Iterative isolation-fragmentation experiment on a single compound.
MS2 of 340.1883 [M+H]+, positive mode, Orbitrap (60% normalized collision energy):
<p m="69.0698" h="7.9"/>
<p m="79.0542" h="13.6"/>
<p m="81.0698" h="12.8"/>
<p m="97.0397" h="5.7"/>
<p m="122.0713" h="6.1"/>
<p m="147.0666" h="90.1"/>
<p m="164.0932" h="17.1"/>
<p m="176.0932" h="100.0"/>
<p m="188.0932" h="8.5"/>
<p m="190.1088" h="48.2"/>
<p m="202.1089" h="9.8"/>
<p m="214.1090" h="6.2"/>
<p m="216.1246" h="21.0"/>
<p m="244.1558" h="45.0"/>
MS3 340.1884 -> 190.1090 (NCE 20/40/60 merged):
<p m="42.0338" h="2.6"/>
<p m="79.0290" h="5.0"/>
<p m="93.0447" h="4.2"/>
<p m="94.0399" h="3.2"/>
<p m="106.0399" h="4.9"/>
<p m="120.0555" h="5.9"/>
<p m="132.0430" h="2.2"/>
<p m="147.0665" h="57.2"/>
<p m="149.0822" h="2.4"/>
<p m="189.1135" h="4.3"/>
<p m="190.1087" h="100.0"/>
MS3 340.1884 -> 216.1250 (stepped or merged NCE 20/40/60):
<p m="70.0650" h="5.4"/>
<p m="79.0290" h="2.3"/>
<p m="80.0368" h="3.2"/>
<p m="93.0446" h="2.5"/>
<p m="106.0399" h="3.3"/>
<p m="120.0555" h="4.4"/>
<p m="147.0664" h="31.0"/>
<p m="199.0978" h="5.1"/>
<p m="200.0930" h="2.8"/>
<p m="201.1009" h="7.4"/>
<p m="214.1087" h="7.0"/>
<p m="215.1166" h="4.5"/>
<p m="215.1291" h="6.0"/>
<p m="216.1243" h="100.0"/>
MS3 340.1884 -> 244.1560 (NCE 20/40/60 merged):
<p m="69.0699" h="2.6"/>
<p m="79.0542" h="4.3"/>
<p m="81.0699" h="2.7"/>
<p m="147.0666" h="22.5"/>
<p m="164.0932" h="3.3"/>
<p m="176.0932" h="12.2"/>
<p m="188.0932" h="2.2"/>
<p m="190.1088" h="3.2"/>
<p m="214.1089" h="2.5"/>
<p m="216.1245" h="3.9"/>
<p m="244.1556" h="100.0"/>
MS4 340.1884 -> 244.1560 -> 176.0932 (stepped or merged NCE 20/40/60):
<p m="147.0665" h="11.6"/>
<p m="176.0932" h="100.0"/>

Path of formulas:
C17H22N7O+ -(C8H10N2O)-> C9H12N5+
C17H22N7O+ -(C6H8N2O)-> C11H14N5+
C17H22N7O+ -(C4H4N2O)-> C13H18N5+ -(C5H8)-> C8H10N5+
formula	C17H21N7O
smiles	Cc1nc(N2CCC(Cn3cnccc3=O)CC2)c2cnn(C)c2n1
